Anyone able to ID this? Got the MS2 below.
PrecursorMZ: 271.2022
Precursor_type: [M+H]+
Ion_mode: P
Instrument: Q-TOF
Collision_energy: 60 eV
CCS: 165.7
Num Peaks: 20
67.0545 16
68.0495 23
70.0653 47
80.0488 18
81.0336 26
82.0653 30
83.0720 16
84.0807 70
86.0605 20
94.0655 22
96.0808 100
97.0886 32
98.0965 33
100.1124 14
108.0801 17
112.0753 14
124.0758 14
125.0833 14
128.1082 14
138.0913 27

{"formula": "C14H26N2O3", "smiles": "CC(C)(O)C(O)CN1CCCC(C(=O)NC2CC2)C1"}
